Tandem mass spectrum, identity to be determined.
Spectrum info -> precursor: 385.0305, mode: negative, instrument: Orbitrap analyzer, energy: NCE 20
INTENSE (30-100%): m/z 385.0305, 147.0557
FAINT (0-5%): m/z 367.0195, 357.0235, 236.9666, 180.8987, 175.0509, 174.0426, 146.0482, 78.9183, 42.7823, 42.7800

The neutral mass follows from [M-H]- as 385.0305 + 1.0073 = 386.0378 Da.
The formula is C17H15BrN4O2 (-0.2 ppm, RDBE 12).
Fragment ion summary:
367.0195 C17H12BrN4O-, loss of water (H2O)
147.0557 C8H7N2O-, loss of C9H7BrN2O
Substructures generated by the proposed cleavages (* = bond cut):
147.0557 *c1cc(-c2ccc(C)o2)[nH]n1
Formula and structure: C17H15BrN4O2; CC(=NNC(=O)c1cc(-c2ccc(C)o2)[nH]n1)c1ccc(Br)cc1
